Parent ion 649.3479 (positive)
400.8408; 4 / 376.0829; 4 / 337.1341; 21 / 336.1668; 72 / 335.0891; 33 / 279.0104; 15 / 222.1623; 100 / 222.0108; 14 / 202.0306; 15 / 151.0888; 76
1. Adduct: [2M+Na]+
2. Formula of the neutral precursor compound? C18H23N3O2
3. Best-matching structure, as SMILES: O=C(NCCCc1nc(C2CCCCC2)no1)c1ccccc1
4. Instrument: Bruker timsTOF Pro 2
5. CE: 60 eV
6. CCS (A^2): 239.0
